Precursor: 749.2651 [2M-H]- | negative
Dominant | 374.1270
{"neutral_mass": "375.1350", "formula": "C19H22ClN3O3", "instrument": "Bruker timsTOF Pro 2", "collision_energy": "20 eV", "ccs": "262.0"}
